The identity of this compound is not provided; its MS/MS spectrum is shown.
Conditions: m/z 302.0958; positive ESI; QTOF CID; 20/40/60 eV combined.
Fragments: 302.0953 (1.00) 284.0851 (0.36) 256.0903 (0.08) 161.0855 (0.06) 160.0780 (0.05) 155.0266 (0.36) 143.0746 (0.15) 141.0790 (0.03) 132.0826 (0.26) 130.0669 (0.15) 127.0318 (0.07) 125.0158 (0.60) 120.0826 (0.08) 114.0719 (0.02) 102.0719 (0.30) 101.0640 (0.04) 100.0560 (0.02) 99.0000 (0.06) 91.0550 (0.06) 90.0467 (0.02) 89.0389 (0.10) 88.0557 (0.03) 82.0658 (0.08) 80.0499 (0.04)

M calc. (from [M+H]+): 302.0958 - 1.0073 = 301.0885 Da
formula_candidates=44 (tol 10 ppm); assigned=C14H17ClFNO3; error=+1.4 ppm; rdbe=6
Product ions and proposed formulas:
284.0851 C14H16ClFNO2+, loss of water (H2O)
132.0826 C6H11FNO+, loss of C8H7ClO2
130.0669 C6H9FNO+, loss of C8H9ClO2
125.0158 C7H6Cl+, loss of C7H12FNO3; chlorobenzyl
102.0719 C5H9FN+, loss of C9H9ClO3
Bond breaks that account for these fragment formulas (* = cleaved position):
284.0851 *CC1CC(F)CN1C(=O)COc1cccc(Cl)c1C
125.0158 *c1cccc(Cl)c1C
102.0719 *CC1CC(F)CN1*
Thus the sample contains 2-(3-chloro-2-methylphenoxy)-1-[(2S,4S)-4-fluoro-2-(hydroxymethyl)pyrrolidin-1-yl]ethan-1-one (C14H17ClFNO3), drawn as Cc1c(Cl)cccc1OCC(=O)N1CC(F)CC1CO.
